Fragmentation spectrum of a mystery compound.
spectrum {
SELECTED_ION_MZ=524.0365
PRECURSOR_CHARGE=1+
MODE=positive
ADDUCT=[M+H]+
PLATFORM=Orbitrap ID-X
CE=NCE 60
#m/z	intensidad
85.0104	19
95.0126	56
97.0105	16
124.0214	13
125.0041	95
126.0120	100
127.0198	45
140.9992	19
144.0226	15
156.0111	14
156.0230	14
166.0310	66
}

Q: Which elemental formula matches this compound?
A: C19H17N5O7S3
Q: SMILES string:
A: CON=C(C(=O)NC1C(=O)N2C(C(=O)O)=C(CSC(=O)c3ccco3)CSC12)c1csc(N)n1
Q: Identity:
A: Ceftiofur
